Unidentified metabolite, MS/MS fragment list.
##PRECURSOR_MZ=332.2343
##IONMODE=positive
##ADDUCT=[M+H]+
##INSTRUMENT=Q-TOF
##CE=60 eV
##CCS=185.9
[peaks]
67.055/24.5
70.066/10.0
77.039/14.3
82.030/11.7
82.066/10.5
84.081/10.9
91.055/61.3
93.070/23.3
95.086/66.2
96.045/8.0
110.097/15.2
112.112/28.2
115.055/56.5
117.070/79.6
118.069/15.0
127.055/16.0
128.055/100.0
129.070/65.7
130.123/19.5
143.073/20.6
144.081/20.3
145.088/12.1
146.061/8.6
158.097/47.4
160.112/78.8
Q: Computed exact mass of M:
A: 331.2260
Q: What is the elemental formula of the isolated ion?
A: C19H30N3O2+
Q: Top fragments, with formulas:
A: 160.112 C11H14N+; 158.097 C11H12N+; 129.070 C10H9+; 117.070 C9H9+; 115.055 C9H7+; 112.112 C7H14N+; 95.086 C7H11+; 91.055 C7H7+
Q: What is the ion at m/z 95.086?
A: C7H11+
Q: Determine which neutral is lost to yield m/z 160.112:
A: C8H16N2O2
Q: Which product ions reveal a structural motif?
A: 91.055 = benzyl/tropylium
Q: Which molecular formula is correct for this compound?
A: C19H29N3O2
Q: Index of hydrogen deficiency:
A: 7
Q: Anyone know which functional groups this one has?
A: alcohol, tertiary amine, urea, benzene ring, piperidine, pyrrolidine
Q: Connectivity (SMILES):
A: CC1CC(CO)CN(C(=O)NC2CCN(C)C2c2ccccc2)C1
